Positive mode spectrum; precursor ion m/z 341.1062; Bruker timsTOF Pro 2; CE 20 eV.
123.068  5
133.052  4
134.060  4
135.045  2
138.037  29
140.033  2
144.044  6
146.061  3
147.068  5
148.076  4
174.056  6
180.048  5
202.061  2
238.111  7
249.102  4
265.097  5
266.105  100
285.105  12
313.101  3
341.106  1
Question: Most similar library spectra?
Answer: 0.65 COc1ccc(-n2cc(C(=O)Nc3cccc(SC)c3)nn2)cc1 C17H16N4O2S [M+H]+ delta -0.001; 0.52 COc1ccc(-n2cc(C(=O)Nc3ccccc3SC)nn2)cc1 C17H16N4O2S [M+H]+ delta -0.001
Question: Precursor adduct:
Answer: [M+H]+
Question: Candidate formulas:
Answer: C17H16N4O2S (-1.4 ppm), C16H21Cl2F3 (+4.9 ppm), C11H20F4O5S (+6.4 ppm); 87 CHNOPSFCl formulas within 10 ppm
Question: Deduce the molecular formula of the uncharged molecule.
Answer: C17H16N4O2S
Question: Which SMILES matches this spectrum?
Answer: C(=O)(Nc1ccc(SC)cc1)c1cn(-c2cccc(OC)c2)nn1
